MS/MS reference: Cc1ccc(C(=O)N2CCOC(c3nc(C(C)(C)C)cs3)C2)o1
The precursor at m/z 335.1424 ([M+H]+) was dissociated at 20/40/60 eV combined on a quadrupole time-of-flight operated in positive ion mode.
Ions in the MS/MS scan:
strong (>30%): 335.1427 [C17H23N2O3S+] 109.0288 [C6H5O2+] 108.0448 [C6H6NO+]
medium (5-30%): 264.1052 152.0702 [C8H10NO2+] 248.1101 262.0895 194.0820 [C10H12NO3+] 182.0639 [C9H12NOS+] 253.1003 [C12H17N2O2S+] 154.0688 [C8H12NS+] 246.0948
CCS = 174.9
